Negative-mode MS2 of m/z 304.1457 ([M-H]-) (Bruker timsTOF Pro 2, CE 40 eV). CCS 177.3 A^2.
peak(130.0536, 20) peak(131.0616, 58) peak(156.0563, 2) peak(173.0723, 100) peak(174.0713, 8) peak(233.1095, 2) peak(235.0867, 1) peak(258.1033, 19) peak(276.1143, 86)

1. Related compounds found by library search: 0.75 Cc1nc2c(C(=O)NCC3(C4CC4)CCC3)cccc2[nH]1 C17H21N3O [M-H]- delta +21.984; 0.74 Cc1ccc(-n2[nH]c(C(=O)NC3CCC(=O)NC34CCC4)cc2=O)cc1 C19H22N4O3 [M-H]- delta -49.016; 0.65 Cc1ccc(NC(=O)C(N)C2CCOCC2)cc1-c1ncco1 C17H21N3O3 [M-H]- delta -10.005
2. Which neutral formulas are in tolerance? C19H19N3O (+0.5 ppm), C9H17F2N9O (+1.8 ppm), C11H20FN5O4 (+10.0 ppm); 22 CHNOPSFCl formulas within 10 ppm
3. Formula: C19H19N3O
4. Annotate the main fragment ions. 276.1143 C17H14N3O-, 258.1033 C17H12N3-, 131.0616 C8H7N2-, 130.0536 C8H6N2-
5. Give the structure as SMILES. Cc1nc2c(C(=O)NC3(c4ccccc4)CCC3)cccc2[nH]1
